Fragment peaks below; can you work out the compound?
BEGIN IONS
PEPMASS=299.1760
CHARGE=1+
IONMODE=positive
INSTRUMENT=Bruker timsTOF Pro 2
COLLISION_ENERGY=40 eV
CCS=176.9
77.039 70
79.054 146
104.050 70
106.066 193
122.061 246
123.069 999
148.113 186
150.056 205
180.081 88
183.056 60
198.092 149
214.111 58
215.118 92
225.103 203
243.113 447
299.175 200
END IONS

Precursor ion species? [M+H]+
What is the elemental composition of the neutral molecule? C18H22N2O2
Substructures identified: amide, benzene ring, pyridine
What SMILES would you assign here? CCCCN(C(=O)c1cc(CC)[nH]c(=O)c1)c1ccccc1
Name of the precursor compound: N-butyl-6-ethyl-2-oxo-N-phenyl-1,2-dihydropyridine-4-carboxamide
